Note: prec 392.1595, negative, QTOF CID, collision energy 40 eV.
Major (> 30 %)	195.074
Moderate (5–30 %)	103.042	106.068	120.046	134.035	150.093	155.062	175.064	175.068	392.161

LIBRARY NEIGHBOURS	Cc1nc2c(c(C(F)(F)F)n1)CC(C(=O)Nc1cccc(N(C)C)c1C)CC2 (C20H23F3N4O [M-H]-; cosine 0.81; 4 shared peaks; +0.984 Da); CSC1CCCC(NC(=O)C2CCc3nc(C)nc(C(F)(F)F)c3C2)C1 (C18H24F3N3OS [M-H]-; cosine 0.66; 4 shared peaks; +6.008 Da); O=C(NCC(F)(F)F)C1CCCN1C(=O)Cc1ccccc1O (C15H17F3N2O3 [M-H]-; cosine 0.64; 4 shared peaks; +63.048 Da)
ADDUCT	[M-H]-
FORMULA	C20H22F3N3O2
FRAGMENTS	195.074 C10H9F2N2-; 175.068 C10H8FN2-; 150.093 C9H12NO-
SMILES	C(F)(F)(F)c1nc(C)nc2c1CC(C(=O)Nc1cccc(COCC)c1)CC2
NAME	N-[3-(ethoxymethyl)phenyl]-2-methyl-4-(trifluoromethyl)-5,6,7,8-tetrahydroquinazoline-6-carboxamide
